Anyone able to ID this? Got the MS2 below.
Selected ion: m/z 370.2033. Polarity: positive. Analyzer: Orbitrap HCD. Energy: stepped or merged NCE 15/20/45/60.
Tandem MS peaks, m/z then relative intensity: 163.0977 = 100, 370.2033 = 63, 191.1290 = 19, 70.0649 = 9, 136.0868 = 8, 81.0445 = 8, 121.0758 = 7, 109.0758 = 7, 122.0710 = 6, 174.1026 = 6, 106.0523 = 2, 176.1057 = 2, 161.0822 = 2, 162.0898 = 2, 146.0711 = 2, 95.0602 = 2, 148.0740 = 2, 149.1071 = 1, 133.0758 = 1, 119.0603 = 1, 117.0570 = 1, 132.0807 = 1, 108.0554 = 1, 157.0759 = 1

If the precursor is [M+H]+, then M = 370.2033 - 1.0073 = 369.1960 Da.
Accurate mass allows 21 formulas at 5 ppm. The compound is C20H24FN5O (-1.3 ppm, 11 rings plus double bonds).
Assign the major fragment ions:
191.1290 C10H15N4+, loss of C10H10FNO
163.0977 C8H11N4+, loss of C12H14FNO
136.0868 C7H10N3+, loss of C13H15FN2O
109.0758 C6H9N2+, loss of C14H16FN3O
70.0649 C4H8N+, loss of C16H17FN4O; pyrrolinium (proline/pyrrolidine immonium)
The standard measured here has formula C20H24FN5O and structure Cc1nc(C(=O)N2CCCc3cc(F)ccc32)nc(N2CCC(N)C2)c1C.
